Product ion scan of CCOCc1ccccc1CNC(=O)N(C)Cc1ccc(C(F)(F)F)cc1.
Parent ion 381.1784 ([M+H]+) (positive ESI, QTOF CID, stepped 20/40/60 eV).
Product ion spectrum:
105.0709 3
109.0458 8
146.0610 2
159.0423 100 C8H6F3+
216.0637 2 C10H9F3NO+
335.1369 33 C18H18F3N2O+
CCS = 184.8
